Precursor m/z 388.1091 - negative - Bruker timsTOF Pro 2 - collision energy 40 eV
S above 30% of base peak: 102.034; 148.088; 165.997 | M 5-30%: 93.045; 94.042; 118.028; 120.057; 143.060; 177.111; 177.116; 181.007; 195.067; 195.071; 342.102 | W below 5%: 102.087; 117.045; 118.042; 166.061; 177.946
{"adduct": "[M+HCOO]-", "neutral_mass": "343.1103", "candidate_formulas": "C16H17N5O2S (+1.8 ppm), C12H22FNO7S (+2.3 ppm), C10H19ClF5N3O2 (+6.7 ppm), C12H21Cl2F2N5 (-9.6 ppm); 71 CHNOPSFCl formulas within 10 ppm", "formula": "C16H17N5O2S", "groups": "nitrile; sulfonamide; benzene ring; piperidine", "smiles": "N#Cc1ccccc1S(=O)(=O)N1CCC(Nc2cccnn2)CC1"}
